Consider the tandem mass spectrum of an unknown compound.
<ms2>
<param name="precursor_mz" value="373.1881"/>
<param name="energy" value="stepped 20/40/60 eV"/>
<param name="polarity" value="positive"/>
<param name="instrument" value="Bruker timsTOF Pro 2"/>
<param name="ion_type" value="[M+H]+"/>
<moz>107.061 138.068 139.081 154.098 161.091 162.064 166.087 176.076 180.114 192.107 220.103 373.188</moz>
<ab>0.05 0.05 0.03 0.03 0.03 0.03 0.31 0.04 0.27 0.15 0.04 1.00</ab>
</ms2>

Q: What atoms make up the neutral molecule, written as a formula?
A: C19H24N4O4
Q: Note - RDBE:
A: 10
Q: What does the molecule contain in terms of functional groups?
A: lactam, methoxy, aniline nitrogen, benzene ring, pyrimidine
Q: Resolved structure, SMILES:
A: COCc1cc(N(C)C2CCN(c3cc(OC)cc(OC)c3)C2=O)ncn1
